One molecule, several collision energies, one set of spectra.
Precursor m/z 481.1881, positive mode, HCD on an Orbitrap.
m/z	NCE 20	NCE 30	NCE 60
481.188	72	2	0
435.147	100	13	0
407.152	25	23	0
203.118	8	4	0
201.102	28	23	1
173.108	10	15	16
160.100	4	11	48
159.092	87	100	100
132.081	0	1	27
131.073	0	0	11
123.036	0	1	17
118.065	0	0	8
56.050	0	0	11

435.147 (C23H20FN4O4+) dominates at low energy and 159.092 (C10H11N2+) at high energy.
1. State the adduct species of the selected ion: [M+H]+
2. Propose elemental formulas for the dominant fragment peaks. 435.147 C23H20FN4O4+; 407.152 C22H20FN4O3+; 201.102 C12H13N2O+; 160.100 C10H12N2+; 159.092 C10H11N2+; 132.081 C9H10N+; 56.050 C3H6N+
3. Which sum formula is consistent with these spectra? C25H25FN4O5
4. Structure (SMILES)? CCOC(=O)c1nn(-c2ccc(F)cc2)c(=O)cc1OCC(=O)N1CCN(c2ccccc2)CC1
